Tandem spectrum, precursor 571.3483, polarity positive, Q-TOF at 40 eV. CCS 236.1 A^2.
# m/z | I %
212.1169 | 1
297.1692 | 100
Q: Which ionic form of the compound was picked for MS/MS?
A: [2M+Na]+
Q: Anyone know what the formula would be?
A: C15H22N4O
Q: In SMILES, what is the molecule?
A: CN(C)CC(=O)NC(C)(C)c1nc2ccccc2n1C
